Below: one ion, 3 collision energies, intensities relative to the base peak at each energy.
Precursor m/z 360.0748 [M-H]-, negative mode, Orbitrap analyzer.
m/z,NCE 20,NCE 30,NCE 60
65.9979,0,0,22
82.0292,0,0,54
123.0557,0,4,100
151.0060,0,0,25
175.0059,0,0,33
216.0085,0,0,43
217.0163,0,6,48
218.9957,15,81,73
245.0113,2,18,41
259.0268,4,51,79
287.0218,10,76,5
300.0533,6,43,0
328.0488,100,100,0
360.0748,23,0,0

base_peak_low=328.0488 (C16H11ClN3O3-); base_peak_high=123.0557 (C6H7N2O-)
1. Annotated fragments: 328.0488 C16H11ClN3O3-; 300.0533 C15H11ClN3O2-; 245.0113 C12H6ClN2O2-; 218.9957 C10H4ClN2O2-; 217.0163 C11H6ClN2O-; 175.0059 C9H4ClN2-; 123.0557 C6H7N2O-; 82.0292 C4H4NO-
2. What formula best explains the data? C17H16ClN3O4
3. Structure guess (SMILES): COC(=O)c1c(NCc2c(C)noc2C)c2cccc(Cl)c2[nH]c1=O
